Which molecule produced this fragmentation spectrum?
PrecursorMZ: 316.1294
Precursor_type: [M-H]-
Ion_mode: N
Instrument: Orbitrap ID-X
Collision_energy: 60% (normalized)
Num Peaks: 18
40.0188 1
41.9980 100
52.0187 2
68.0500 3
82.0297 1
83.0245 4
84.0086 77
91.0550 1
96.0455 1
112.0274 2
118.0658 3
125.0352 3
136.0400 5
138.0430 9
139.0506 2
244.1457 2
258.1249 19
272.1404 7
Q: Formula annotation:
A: C16H19N3O4
Q: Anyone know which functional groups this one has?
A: carboxylic acid, imide, tertiary amine, urea, benzene ring, piperidine
Q: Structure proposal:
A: O=C(O)CN1C(=O)NC2(CCN(Cc3ccccc3)CC2)C1=O
